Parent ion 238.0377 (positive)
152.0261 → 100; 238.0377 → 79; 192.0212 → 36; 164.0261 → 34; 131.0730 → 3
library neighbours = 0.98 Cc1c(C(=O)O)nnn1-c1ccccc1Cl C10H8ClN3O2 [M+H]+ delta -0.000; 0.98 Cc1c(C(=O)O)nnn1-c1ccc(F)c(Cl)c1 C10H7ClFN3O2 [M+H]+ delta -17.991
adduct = [M+H]+
formula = C10H8ClN3O2
smiles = n1nn(-c2cccc(Cl)c2)c(C)c1C(=O)O
instrument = Orbitrap ID-X
collision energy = NCE 20%
